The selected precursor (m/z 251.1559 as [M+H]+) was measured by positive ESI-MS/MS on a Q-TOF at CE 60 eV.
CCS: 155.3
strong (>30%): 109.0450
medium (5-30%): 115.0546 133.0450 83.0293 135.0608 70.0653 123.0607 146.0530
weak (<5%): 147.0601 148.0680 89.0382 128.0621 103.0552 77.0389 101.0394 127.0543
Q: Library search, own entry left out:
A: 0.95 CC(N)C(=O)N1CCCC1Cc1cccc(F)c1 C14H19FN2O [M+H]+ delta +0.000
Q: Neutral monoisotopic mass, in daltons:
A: 250.1481
Q: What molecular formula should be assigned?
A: C14H19FN2O
Q: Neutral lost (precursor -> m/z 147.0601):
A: C4H12N2O
Q: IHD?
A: 6
Q: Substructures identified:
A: amide; primary amine; benzene ring; pyrrolidine; aryl fluoride
Q: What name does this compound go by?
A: 3-amino-1-{2-[(3-fluorophenyl)methyl]pyrrolidin-1-yl}propan-1-one
Q: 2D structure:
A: NCCC(=O)N1CCCC1Cc1cccc(F)c1
